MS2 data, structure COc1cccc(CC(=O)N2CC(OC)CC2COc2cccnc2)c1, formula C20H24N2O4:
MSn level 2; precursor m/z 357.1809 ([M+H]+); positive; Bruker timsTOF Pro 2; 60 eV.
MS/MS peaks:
'262.1443','9'
'247.1205','2'
'121.0655','100'
'114.0924','7'
'106.0423','3'
'91.0550','23'
'82.0658','41'
'80.0507','4'
'78.0464','3'
'77.0391','5'
Ion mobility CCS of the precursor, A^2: 177.4
